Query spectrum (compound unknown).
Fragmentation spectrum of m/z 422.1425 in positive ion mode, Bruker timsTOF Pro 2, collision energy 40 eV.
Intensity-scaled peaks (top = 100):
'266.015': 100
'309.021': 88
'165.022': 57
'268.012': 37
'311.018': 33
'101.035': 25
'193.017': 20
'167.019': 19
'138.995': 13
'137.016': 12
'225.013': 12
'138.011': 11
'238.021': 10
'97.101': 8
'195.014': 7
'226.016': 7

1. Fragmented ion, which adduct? [M+H]+
2. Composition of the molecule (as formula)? C19H24ClN5O2S
3. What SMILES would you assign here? CC1CCCCC1NC(=O)NC(=O)CSc1nnc(-c2ccccc2Cl)n1C
